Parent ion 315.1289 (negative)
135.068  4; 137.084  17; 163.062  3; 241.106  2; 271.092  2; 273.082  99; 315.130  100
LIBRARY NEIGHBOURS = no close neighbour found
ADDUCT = [M-H]-
NEUTRAL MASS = 316.1358
CANDIDATE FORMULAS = C10H19F3N4O4 (+1.1 ppm), C16H20N4OS (+1.2 ppm), C13H18F6N2 (-3.9 ppm), C10H23Cl2FN6 (+5.2 ppm), C12H20N4O6 (-6.7 ppm); 42 CHNOPSFCl formulas within 10 ppm
FORMULA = C16H20N4OS
SMILES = CC(C)Sc1ccccc1C(=O)Nc1nnc2n1CCCC2
INSTRUMENT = Bruker timsTOF Pro 2
COLLISION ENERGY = 20/40/60 eV combined
CCS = 178.2
